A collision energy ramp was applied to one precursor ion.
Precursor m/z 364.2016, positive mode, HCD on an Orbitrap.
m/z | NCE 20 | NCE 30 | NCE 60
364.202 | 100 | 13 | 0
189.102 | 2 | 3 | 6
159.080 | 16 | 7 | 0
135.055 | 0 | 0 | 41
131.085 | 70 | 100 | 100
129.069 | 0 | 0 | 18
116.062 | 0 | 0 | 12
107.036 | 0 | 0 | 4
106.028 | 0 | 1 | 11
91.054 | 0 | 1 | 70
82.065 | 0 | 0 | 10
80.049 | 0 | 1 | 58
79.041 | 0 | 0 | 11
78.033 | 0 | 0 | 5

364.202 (C22H26N3O2+) dominates at low energy and 131.085 (C10H11+) at high energy.
Q: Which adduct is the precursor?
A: [M+H]+
Q: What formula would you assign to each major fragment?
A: 159.080 C11H11O+, 135.055 C7H7N2O+, 131.085 C10H11+, 129.069 C10H9+, 116.062 C9H8+, 106.028 C6H4NO+, 91.054 C7H7+, 80.049 C5H6N+
Q: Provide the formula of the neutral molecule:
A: C22H25N3O2
Q: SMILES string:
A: Cc1ccccc1C1(C(=O)NC2CCN(C(=O)c3ccncc3)CC2)CC1
